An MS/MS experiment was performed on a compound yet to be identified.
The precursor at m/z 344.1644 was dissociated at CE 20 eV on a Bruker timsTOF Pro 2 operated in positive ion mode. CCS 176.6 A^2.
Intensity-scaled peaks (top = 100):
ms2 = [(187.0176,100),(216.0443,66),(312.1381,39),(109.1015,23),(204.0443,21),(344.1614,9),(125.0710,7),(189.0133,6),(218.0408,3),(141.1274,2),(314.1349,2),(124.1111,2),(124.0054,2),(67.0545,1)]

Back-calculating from [M+H]+, 344.1644 - 1.0073 yields a neutral mass of 343.1571 Da.
Exam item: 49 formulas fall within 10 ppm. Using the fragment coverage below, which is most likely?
C13H19F2N7O2 +0.9 ppm, 95%
C15H25N3O4S +1.6 ppm, 95%
C10H26ClN7O2S +4.1 ppm, 93%
The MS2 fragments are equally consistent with C15H25N3O4S and with C13H19F2N7O2; C15H25N3O4S is the formula (+1.6 ppm, RDBE 5).
Fragment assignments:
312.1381 C14H22N3O3S+, loss of methanol (CH4O)
218.0408 C10H8N3OS+, loss of C5H18O3
125.0710 C6H9N2O+, loss of C9H17NO3S
109.1015 C8H13+, loss of C7H13N3O4S
Substructures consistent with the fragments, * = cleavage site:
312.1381 *C1CCC(C)(CNS(=O)(=O)c2cnn3c2OCCC3)CC1
125.0710 *c1cnn2c1OCCC2
109.1015 *CC1(C)CCC(*)CC1
Candidate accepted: C1CC(C)(CNS(=O)(=O)c2cnn3c2OCCC3)CCC1OC, C15H25N3O4S.
Remember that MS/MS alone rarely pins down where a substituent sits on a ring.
